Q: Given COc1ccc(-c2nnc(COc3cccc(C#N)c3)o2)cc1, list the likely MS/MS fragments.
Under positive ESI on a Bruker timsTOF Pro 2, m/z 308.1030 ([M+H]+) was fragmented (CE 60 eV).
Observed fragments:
77.039|0.34 79.055|0.03 92.026|0.22 107.050|0.25 135.045|1.00
